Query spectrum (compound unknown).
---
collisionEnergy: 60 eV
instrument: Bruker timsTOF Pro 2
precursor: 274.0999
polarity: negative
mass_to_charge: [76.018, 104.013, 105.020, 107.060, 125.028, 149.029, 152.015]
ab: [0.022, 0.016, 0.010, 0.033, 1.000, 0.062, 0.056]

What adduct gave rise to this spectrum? [M-H]-
Neutral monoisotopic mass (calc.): 275.1070
Which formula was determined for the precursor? C14H13FN3O2-
Key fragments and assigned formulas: 152.015 C7H3FNO2-; 149.029 C8H4FNO-; 125.028 C6H4FNO-
MolecularFormula: C14H14FN3O2
Count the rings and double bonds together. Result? 9
Structure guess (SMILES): COc1ccc(NC(=O)c2cc(C3CC3)[nH]n2)cc1F
What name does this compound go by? 5-cyclopropyl-N-(3-fluoro-4-methoxyphenyl)-1H-pyrazole-3-carboxamide
